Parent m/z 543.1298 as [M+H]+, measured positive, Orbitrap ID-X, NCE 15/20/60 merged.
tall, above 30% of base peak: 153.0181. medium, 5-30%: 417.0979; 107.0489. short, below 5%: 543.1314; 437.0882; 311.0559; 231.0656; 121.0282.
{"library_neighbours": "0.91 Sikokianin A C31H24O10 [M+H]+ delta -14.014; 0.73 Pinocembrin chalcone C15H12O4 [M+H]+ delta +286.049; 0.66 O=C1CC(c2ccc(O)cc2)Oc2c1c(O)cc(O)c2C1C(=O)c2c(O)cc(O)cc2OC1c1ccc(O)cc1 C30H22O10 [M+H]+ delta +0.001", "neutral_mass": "542.1213", "formula": "C30H22O10", "smiles": "O=C1c2c(O)cc(O)cc2OC(c2ccc(O)cc2)C1C1C(=O)c2c(O)cc(O)cc2OC1c1ccc(O)cc1", "main_family": "Thymelaeaceae"}
